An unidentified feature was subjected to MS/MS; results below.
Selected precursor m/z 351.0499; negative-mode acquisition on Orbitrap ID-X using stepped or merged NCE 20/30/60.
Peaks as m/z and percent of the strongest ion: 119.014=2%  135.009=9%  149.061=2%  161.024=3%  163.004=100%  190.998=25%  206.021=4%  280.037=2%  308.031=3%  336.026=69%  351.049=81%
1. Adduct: [M-H]-
2. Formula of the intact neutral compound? C19H12O7
3. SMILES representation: COc1cc2cc(Oc3ccc4ccc(=O)oc4c3)c(=O)oc2cc1O
4. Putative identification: Daphnoretin
